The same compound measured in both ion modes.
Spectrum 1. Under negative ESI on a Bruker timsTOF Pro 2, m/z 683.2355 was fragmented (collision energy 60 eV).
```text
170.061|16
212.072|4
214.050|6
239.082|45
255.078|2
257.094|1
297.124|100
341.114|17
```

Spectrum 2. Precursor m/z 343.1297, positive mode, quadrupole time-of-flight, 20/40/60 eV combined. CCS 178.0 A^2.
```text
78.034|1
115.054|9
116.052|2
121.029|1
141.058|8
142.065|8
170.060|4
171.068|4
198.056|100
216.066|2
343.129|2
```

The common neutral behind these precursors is 342.1214 from 683.2355 as [2M-H]-, 342.1224 from 343.1297 as [M+H]+.
FORMULA	C18H18N2O5
FRAGMENTS	from the [M+H]+ precursor, 198.056 C12H8NO2+; 171.068 C11H9NO+; 170.060 C11H8NO+; 142.065 C10H8N+; 141.058 C10H7N+
SMILES	O=C(O)CC1COCCN1C(=O)c1ccc(Oc2cccnc2)cc1
NAME	2-{4-[4-(pyridin-3-yloxy)benzoyl]morpholin-3-yl}acetic acid
